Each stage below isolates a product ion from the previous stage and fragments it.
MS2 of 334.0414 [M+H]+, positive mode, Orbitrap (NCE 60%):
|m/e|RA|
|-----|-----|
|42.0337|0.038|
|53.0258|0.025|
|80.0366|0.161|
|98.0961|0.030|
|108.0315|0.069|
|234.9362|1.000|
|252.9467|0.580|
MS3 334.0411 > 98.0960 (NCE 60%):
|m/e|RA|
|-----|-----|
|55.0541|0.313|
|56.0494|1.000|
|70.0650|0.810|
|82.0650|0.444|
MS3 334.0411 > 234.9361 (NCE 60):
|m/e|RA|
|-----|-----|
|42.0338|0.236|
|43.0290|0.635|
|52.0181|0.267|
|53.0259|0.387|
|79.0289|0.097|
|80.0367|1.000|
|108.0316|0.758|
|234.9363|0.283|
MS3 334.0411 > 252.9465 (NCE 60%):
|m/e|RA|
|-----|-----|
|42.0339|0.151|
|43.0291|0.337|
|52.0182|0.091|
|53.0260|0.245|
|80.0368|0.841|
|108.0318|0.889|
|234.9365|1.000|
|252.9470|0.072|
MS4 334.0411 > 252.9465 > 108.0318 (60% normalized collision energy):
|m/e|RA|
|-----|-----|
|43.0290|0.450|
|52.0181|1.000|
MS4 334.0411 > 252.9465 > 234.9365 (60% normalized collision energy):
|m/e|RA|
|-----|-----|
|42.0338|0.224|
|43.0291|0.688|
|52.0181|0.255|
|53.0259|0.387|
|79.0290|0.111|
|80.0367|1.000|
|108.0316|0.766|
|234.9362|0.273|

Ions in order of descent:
C11H17IN3O+ -(C5H5IN2O)-> C6H12N+
C11H17IN3O+ -(C6H13N)-> C5H4IN2O+
Q: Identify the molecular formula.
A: C11H16IN3O
Q: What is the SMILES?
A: C1(C)CCCN(C(=O)c2nn(C)cc2I)C1
Q: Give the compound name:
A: (4-iodo-1-methyl-1H-pyrazol-3-yl)(3-methylpiperidin-1-yl)methanone
